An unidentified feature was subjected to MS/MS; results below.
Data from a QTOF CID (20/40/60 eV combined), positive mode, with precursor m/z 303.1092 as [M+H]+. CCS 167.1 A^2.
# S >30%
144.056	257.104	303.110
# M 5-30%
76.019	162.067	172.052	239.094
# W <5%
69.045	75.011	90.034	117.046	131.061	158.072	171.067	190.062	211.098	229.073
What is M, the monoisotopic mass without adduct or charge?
302.1015
Any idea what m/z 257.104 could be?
C13H13N4O2+
What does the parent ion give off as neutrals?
CH2O2 (formic acid (or H2O + CO)) to 257.104
Chemical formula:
C14H14N4O4
rdbe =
10
What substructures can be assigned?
carboxylic acid; amide; pyridine; pyrazole
Inferred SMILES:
O=C(NC1CCOC1C(=O)O)c1cc(-n2cccn2)ccn1
